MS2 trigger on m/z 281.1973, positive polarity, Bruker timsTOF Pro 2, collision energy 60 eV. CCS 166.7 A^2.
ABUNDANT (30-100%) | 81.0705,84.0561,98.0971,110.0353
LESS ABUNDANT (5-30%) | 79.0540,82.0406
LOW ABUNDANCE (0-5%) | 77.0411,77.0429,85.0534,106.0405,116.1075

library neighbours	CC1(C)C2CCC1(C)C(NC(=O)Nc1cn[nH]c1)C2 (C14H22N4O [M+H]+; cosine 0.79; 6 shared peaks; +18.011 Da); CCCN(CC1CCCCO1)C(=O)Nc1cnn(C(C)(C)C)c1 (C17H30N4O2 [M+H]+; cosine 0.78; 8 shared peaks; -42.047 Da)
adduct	[M+H]+
neutral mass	280.1899
candidate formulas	C14H24N4O2 (+0.3 ppm), C11H25FN4O3 (-3.7 ppm), C13H28O6 (+5.1 ppm); 9 CHNOPSFCl formulas within 10 ppm
formula	C14H24N4O2
fragments	110.0353 C4H4N3O+, 98.0971 C6H12N+, 84.0561 C3H6N3+, 82.0406 C3H4N3+, 81.0705 C6H9+, 79.0540 C6H7+
smiles	CC(C)(C)n1nccc1NC(=O)NC1CCCCC1O
